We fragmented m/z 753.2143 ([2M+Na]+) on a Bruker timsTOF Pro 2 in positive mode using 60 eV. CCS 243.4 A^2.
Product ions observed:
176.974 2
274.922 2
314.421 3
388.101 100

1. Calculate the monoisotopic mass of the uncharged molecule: 365.1118
2. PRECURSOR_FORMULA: C30H38Cl2F6N6NaO4+
3. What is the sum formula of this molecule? C15H19ClF3N3O2
4. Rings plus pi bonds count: 6
5. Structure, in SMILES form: COC1CCCN(C(=O)CCNc2ncc(C(F)(F)F)cc2Cl)C1
